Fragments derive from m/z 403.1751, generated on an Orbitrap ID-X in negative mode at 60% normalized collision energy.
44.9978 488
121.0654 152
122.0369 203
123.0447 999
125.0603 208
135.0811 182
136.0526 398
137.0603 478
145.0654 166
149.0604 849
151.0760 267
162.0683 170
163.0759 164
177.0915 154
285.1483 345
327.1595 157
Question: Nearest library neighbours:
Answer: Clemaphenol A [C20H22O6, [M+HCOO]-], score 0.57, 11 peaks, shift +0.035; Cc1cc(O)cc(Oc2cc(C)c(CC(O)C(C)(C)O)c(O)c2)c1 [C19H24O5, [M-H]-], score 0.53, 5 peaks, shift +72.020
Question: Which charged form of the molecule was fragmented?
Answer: [M+HCOO]-
Question: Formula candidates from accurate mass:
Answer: C22H27FOS (+0.6 ppm), C9H27ClN10OS (-2.7 ppm), C21H26O5 (-3.1 ppm), C9H24ClFN10O2 (+3.5 ppm); 30 CHNOPSFCl formulas within 5 ppm
Question: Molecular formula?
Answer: C21H26O5
Question: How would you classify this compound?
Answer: Steroids and steroid derivatives / Hydroxysteroids
Question: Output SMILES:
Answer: CC12C=CC(=O)C=C1CCC1C2C(=O)CC2(C)C1CCC2(O)C(=O)CO
Question: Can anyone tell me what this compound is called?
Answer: prednisone
